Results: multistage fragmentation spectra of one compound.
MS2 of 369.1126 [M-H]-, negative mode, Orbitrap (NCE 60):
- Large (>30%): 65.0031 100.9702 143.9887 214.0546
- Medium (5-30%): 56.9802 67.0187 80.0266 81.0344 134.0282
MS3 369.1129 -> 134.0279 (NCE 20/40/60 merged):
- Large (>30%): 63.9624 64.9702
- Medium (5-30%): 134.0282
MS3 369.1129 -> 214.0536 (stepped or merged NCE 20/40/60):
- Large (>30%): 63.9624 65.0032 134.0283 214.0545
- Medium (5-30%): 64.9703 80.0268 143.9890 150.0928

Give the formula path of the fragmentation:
C16H21N2O6S- -(C12H13NO4)-> C4H8NO2S-
C16H21N2O6S- -(C7H9NO3)-> C9H12NO3S-
Q: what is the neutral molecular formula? C16H22N2O6S
Annotated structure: Cc1oc(C(=O)N2CCCC(C(=O)O)C2)cc1S(=O)(=O)N1CCCC1
